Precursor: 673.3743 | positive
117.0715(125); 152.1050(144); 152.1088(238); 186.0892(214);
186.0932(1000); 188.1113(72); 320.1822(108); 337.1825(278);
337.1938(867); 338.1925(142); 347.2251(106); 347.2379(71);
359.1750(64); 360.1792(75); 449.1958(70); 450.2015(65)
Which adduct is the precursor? [2M+H]+
Empirical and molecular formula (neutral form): C21H24N2O2
Suggested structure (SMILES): O=C(CCCc1c[nH]c2ccccc12)NCC(O)Cc1ccccc1
Which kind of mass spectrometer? Bruker timsTOF Pro 2
Which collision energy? 20/40/60 eV combined
Collision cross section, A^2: 258.2
